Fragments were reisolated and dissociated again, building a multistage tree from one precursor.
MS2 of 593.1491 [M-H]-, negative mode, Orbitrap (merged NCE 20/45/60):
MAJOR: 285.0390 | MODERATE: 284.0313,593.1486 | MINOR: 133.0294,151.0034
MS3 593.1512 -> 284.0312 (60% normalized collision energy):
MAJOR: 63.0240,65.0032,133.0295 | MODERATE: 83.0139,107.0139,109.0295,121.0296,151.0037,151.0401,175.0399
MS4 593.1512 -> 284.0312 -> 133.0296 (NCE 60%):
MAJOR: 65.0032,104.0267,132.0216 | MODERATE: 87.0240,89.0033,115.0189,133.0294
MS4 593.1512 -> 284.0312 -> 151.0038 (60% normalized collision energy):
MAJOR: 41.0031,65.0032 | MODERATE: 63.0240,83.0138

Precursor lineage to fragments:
C27H29O15- -(C12H21O9)-> C15H8O6- -(C7H3O4)-> C8H5O2-
1. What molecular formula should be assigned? C27H30O15
2. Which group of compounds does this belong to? Phenylpropanoids and polyketides > Flavonoids > Flavonoid glycosides
3. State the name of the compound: Luteolin 7-rutinoside
4. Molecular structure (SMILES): CC1OC(OCC2OC(Oc3cc(O)c4c(=O)cc(-c5ccc(O)c(O)c5)oc4c3)C(O)C(O)C2O)C(O)C(O)C1O
